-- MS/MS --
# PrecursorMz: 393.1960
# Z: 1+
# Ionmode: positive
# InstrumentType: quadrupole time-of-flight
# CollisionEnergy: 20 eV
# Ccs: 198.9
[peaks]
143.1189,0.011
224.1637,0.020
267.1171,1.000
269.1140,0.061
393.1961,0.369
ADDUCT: [M+H]+
FORMULA: C19H28N4O3S
FRAGMENTS: 267.1171 C13H19N2O2S+
SMILES: Cc1ccc(C)c(S(=O)(=O)N2CCN(Cc3noc(C(C)(C)C)n3)CC2)c1
